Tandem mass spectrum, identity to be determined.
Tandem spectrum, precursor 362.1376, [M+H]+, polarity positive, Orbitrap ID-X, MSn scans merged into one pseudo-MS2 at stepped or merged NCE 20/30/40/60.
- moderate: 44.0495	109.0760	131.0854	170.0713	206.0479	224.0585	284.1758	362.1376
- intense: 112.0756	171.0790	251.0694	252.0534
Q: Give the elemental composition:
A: C17H20ClN5O2
Q: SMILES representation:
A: Cc1cc(C)n(-c2ccc(Cl)c(C(=O)NC3CCN(C)C(=O)C3)n2)n1
